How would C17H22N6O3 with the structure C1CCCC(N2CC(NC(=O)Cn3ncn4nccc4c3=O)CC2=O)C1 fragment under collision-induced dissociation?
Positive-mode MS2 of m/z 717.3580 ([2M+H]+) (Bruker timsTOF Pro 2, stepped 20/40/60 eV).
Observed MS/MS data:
strong (>30%): 359.183 [C17H23N6O3+]
medium (5-30%): 166.123 [C10H16NO+] 177.042 [C7H5N4O2+] 277.105 [C11H13N6O3+] 84.045 [C4H6NO+] 149.047 [C6H5N4O+]
Ion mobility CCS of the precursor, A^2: 261.4
